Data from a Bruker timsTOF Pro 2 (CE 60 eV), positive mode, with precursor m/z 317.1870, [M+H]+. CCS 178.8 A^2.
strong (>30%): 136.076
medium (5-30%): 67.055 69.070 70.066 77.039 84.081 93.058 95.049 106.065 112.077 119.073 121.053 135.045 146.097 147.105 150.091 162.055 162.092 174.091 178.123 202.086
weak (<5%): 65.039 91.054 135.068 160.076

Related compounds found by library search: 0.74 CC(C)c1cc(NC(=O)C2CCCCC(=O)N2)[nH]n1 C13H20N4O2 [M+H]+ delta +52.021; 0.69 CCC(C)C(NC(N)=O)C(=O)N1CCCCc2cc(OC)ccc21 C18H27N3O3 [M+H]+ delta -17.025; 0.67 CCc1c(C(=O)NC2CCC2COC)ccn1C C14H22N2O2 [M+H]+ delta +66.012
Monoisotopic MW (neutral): 316.1787
Formulas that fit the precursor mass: C9H26FN6O3P (+2.9 ppm), C18H24N2O3 (+3.3 ppm), C8H22F2N8O3 (+4.5 ppm), C14H28F3O2P (+5.8 ppm), C18H27ClF2 (+8.8 ppm); 25 CHNOPSFCl formulas within 10 ppm
Which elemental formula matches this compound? C18H24N2O3
Main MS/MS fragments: 174.091 C11H12NO+; 136.076 C8H10NO+; 93.058 C6H7N+; 84.081 C5H10N+; 67.055 C5H7+
Compound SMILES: COc1ccc2c(c1)CCCCN2C(=O)C1CCCCC(=O)N1
